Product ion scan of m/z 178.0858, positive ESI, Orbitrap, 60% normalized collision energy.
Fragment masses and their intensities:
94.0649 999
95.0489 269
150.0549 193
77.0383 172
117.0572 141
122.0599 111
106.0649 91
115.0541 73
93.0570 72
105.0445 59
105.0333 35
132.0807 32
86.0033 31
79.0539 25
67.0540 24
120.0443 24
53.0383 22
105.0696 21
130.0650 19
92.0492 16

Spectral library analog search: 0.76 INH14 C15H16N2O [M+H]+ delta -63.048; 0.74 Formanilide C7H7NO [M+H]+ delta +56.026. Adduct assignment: [M+H]+. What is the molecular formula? C10H11NO2. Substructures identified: carboxylic acid, aniline nitrogen, benzene ring. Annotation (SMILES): O=C(O)c1cccc2c1CCCN2.
